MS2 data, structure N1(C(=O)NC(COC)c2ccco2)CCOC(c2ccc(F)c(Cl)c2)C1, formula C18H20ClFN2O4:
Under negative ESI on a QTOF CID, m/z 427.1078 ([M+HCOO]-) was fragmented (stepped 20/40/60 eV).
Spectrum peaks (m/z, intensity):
big peaks, above 30% of base peak | 214.0440 381.1031
mid-size peaks, 5-30% | 171.0018 184.0345 194.0368
small peaks, below 5% | 84.0467 108.0454 148.0574 156.9868
